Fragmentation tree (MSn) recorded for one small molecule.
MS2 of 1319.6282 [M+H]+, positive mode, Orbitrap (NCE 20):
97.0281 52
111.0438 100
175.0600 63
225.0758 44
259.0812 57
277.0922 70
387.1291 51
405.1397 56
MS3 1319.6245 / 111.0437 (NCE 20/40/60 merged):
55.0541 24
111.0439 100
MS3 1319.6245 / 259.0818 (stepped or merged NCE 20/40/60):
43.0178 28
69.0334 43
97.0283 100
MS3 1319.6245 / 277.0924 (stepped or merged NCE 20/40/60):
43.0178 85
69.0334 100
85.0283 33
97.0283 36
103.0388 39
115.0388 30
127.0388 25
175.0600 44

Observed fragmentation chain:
C63H99O29+, minus C57H92O27 gives C6H7O2+
C63H99O29+, minus C52H84O22 gives C11H15O7+
C63H99O29+, minus C52H82O21 gives C11H17O8+
Formula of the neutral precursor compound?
C63H98O29
Which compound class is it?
Lipids and lipid-like molecules / Prenol lipids
Which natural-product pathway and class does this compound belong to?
Terpenoids / Triterpenoids / Oleanane triterpenoids
Structural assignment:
CC1OC(OC2C(OC(=O)C34C=CC5(C)C(=CCC6C7(C)CC(O)C(OC8OC(CO)C(O)C(O)C8OC8OCC(OC(=O)CC(C)(O)CC(=O)O)C(O)C8O)C(C)(C)C7CCC65C)C3CC(C)(C)CC4)OCC(O)C2OC2OCC(O)C(O)C2O)C(O)C(O)C1O
So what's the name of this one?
Tubeimoside 1
